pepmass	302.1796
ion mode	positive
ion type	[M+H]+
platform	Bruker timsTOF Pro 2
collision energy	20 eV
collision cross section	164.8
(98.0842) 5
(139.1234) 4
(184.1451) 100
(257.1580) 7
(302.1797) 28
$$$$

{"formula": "C13H21F2N5O", "groups": "amide, tertiary amine, piperazine, imidazole", "name": "2-(4-{[1-(difluoromethyl)-1H-imidazol-2-yl]methyl}piperazin-1-yl)butanamide", "smiles": "CCC(C(N)=O)N1CCN(Cc2nccn2C(F)F)CC1"}
